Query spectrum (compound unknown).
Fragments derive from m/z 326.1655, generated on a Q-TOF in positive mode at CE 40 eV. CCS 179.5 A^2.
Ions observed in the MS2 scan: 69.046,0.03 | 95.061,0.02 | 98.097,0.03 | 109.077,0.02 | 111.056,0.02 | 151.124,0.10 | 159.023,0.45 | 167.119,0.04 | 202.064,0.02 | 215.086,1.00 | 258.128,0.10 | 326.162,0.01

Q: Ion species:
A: [M+H]+
Q: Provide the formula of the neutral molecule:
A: C14H23N5O2S
Q: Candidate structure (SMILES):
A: Cc1nn(CC(C)C)c(C)c1S(=O)(=O)NCCn1ccnc1
